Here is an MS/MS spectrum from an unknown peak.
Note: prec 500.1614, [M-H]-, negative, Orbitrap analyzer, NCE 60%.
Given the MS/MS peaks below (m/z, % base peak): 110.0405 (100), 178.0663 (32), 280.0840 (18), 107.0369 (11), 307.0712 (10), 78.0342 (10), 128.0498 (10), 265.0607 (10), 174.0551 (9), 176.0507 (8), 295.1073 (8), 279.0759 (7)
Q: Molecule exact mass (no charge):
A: 501.1700
Q: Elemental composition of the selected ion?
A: C28H23FN3O5-
Q: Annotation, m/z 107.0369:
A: C6H5NO-
Q: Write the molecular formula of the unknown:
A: C28H24FN3O5
Q: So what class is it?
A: Organic oxygen compounds > Organooxygen compounds > Ethers
Q: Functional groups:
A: amide; methoxy; benzene ring; pyridine; aryl fluoride
Q: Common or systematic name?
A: Cabozantinib
Q: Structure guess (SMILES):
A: c1(Oc2ccnc3cc(OC)c(OC)cc23)ccc(NC(=O)C2(C(=O)Nc3ccc(F)cc3)CC2)cc1
